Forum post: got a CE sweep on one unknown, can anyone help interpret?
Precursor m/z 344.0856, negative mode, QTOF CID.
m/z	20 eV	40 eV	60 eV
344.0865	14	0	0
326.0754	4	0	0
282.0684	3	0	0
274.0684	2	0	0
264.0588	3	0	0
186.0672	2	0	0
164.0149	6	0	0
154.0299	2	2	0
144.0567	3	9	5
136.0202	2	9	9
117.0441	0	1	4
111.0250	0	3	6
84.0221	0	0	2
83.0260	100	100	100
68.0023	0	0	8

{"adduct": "[M-H]-", "formula": "C17H13F2N3O3", "smiles": "c1c(F)ccc(O)c1C(=O)NC(c1noc(C)n1)c1ccccc1F"}
